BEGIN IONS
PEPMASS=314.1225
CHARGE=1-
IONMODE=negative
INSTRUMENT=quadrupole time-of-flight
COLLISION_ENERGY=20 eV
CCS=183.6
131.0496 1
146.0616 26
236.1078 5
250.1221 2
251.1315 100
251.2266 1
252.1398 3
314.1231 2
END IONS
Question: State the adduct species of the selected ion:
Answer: [M-H]-
Question: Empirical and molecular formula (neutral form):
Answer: C18H21NO2S
Question: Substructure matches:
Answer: amide; benzene ring
Question: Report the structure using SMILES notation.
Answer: Cc1ccc(CC(=O)Nc2cccc(CS(C)=O)c2C)cc1
